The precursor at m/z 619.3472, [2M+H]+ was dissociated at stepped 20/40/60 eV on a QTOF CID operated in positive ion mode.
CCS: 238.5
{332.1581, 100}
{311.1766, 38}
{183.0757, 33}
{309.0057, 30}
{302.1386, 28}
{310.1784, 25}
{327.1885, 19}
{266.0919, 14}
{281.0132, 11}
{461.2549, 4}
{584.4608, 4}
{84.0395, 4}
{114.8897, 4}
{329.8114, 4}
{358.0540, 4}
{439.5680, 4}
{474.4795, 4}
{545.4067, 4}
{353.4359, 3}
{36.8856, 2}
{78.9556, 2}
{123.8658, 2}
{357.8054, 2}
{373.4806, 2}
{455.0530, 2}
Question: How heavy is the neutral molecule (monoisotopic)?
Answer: 309.1689
Question: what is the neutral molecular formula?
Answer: C15H23N3O4
Question: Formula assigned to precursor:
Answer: C30H47N6O8+
Question: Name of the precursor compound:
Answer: 4-(3,3-dimethylcyclobutanecarbonyl)-3-[5-(methoxymethyl)-1,2,4-oxadiazol-3-yl]morpholine
Question: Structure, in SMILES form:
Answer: n1c(C2COCCN2C(=O)C2CC(C)(C)C2)noc1COC
